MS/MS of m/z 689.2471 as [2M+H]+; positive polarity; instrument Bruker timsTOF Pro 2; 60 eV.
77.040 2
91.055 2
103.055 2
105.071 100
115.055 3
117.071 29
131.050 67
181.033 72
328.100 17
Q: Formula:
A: C18H20N2O3S
Q: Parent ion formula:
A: C36H41N4O6S2+
Q: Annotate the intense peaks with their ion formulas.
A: 328.100 C18H18NO3S+; 181.033 C9H9O2S+; 131.050 C9H7O+; 117.071 C9H9+; 105.071 C8H9+
Q: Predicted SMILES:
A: C1c2ccccc2C(NC(=O)Cc2ccc(CN)cc2)CS1(=O)=O
